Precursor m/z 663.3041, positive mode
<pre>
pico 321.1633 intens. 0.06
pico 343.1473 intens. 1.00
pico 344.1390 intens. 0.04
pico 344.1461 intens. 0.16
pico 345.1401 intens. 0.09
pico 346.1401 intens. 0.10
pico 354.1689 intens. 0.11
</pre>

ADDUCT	[2M+Na]+
NEUTRAL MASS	320.1558
FORMULA	C17H24N2O2S
INSTRUMENT	Bruker timsTOF Pro 2
COLLISION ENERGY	40 eV
CCS	254.0
